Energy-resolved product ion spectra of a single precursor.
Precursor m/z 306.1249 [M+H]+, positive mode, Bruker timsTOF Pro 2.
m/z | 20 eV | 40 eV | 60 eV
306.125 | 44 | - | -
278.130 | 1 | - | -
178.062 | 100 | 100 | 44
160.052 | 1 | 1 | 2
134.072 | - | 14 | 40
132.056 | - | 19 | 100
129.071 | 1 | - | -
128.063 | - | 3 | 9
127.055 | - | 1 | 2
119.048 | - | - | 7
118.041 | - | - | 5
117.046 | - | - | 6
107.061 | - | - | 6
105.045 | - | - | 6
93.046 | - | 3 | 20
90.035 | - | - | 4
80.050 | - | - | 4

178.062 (C8H8N3O2+) dominates at low energy and 132.056 (C7H6N3+) at high energy.
Q: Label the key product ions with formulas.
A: 178.062 C8H8N3O2+; 134.072 C7H8N3+; 132.056 C7H6N3+
Q: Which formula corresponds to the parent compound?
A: C18H15N3O2
Q: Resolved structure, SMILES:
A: C#CC(Cc1ccccc1)OC(=O)c1cnc2c(c1)ncn2C
